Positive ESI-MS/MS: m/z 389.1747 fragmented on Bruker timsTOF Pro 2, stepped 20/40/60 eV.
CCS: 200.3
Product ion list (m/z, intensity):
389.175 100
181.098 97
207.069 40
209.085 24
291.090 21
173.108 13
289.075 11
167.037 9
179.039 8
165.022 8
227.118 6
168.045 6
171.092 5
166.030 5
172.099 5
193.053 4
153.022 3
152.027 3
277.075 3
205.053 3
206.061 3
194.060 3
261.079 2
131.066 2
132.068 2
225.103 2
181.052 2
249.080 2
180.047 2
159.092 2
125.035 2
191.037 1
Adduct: [M+H]+
Formula: C20H25ClN4O2
Smiles: o1nc(C(C)(C)C)nc1CCC(=O)N1CCN(C2CC2)c2ccc(Cl)cc21
